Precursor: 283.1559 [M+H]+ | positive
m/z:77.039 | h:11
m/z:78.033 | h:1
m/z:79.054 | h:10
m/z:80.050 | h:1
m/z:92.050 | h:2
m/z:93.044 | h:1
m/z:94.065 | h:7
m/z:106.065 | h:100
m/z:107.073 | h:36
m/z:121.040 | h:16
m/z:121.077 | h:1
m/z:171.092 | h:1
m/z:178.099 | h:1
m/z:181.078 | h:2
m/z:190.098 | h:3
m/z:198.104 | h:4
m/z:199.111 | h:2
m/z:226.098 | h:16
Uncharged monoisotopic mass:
282.1481
What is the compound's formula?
C16H18N4O
Predicted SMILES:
C=CCNC(=O)c1ccc(NCc2ccc(C)nc2)nc1
MS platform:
Bruker timsTOF Pro 2
Collision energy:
40 eV
CCS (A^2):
177.9
